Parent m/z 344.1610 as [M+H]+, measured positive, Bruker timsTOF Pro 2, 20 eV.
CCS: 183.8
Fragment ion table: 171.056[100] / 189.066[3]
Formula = C18H21N3O4
Name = 3-[N-(oxan-4-yl)-1-[4-(1H-pyrazol-1-yl)phenyl]formamido]propanoic acid
Smiles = C(CC(=O)O)N(C(=O)c1ccc(-n2cccn2)cc1)C1CCOCC1
